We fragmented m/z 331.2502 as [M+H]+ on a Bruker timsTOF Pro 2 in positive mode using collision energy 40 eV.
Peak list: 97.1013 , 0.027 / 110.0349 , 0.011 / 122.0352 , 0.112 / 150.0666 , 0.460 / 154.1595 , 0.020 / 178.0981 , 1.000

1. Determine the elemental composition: C19H30N4O
2. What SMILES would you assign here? O=C(Nc1cc(C2CC2)n(CC)n1)N(CC1CCCCC1)C1CC1
3. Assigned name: 1-(cyclohexylmethyl)-1-cyclopropyl-3-(5-cyclopropyl-1-ethyl-1H-pyrazol-3-yl)urea
